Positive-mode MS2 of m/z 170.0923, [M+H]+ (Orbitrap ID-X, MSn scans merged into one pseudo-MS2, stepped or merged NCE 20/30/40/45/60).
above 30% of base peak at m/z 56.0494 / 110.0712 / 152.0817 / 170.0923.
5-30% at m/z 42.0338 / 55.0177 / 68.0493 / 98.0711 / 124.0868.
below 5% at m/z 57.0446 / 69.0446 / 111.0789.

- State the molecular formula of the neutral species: C7H11N3O2
- Can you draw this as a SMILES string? Cc1nnc(CCC(=O)O)n1C
